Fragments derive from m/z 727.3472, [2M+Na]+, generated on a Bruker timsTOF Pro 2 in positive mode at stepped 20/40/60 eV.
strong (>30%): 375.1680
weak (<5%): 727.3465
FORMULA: C21H24N2O3
